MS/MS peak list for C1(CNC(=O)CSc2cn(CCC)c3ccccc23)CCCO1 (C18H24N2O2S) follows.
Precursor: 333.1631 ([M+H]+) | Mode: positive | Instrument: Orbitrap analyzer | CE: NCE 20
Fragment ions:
[85.0646,7] [C5H9O+], [102.0911,100] [C5H12NO+], [174.0583,8] [C7H12NO2S+], [190.0685,44] [C11H12NS+], [204.0841,2] [C12H14NS+], [232.0790,6] [C13H14NOS+], [299.1755,2], [315.1526,3] [C18H23N2OS+], [333.1627,89] [C18H25N2O2S+]
